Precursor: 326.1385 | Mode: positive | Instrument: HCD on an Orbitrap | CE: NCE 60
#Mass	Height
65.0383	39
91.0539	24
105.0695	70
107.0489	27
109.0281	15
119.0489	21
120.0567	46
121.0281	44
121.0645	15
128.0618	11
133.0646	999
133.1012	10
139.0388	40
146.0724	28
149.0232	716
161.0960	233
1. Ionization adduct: [M+H]+
2. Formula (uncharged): C19H19NO4
3. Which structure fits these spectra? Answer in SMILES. CC(Cc1ccc2c(c1)CCO2)NC(=O)c1ccc2c(c1)OCO2
